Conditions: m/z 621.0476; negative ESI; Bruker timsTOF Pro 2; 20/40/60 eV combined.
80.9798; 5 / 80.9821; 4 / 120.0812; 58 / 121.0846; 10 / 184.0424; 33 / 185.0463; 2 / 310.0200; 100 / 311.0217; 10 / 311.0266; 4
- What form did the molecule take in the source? [2M-H]-
- Elemental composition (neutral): C13H13NO4S2
- Molecular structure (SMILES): Cc1cccc(NS(=O)(=O)c2cc(C(=O)O)cs2)c1C
